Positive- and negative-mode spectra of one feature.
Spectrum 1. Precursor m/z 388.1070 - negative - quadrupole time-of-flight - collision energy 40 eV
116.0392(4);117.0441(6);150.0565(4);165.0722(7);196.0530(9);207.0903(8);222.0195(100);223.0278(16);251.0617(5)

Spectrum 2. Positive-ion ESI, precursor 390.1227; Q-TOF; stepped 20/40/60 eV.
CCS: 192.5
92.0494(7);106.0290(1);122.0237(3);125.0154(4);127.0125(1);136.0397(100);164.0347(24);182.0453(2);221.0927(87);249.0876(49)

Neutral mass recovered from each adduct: 389.1143 from 388.1070 as [M-H]-; 389.1154 from 390.1227 as [M+H]+.
FORMULA: C19H20ClN3O4
FRAGMENTS: from the [M+H]+ precursor, 249.0876 C12H13N2O4+, 221.0927 C11H13N2O3+, 164.0347 C8H6NO3+, 136.0397 C7H6NO2+, 92.0494 C6H6N+
SMILES: CCN(CC(=O)NCc1ccc(Cl)cc1)C(=O)c1cccc(C(=O)OC)n1
